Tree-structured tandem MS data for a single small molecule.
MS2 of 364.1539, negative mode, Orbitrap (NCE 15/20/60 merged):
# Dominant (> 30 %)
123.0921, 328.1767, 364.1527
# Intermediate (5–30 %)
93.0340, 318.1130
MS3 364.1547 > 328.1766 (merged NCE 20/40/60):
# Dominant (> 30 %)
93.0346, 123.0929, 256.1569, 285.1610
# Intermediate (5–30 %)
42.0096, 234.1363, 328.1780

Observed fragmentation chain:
C17H23ClN5O2- -(ClH)-> C17H22N5O2-
{"adduct": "[M+Cl]-", "formula": "C17H23N5O2", "smiles": "c1cccc(OC(C)C(=O)NCc2nnnn2C2CCCCC2)c1"}
